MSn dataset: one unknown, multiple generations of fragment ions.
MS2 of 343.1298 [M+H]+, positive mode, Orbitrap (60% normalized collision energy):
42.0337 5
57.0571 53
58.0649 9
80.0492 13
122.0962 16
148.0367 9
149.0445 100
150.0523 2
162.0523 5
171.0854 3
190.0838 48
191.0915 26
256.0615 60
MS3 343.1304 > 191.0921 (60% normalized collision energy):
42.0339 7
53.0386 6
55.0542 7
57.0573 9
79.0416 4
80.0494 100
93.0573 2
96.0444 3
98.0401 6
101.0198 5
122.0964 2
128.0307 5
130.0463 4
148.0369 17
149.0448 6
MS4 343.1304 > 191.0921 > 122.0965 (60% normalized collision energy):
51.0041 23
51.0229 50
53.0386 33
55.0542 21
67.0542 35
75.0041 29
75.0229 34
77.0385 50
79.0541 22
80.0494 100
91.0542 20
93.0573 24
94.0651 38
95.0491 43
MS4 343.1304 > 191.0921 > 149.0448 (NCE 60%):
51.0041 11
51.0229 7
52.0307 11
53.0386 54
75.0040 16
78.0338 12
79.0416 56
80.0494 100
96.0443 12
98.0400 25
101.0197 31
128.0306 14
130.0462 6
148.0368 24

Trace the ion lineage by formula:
C13H22F3N2O3S+ -(C4H10NO3S)-> C9H12F3N+ -(C3H6)-> C6H6F3N+
formula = C13H21F3N2O3S
smiles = CC(C)NC(=O)CN1CC2C(C(F)(F)F)(CCCS2(=O)=O)C1
